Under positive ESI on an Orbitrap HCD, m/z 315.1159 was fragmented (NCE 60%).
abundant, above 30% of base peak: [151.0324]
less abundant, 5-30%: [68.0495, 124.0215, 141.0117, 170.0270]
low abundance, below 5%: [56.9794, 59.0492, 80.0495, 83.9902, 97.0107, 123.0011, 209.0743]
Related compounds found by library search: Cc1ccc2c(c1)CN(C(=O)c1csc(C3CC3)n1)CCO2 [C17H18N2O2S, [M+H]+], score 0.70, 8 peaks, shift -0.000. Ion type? [M+H]+. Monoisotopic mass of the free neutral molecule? 314.1089. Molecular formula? C17H18N2O2S. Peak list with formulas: 151.0324 C7H7N2S+, 141.0117 C5H5N2OS+, 124.0215 C6H6NS+, 68.0495 C4H6N+, 59.0492 C3H7O+. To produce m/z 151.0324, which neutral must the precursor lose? C10H12O2. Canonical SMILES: CC1COc2ccccc2CN1C(=O)c1csc(C2CC2)n1. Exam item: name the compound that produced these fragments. 4-(2-cyclopropyl-1,3-thiazole-4-carbonyl)-3-methyl-2,3,4,5-tetrahydro-1,4-benzoxazepine.
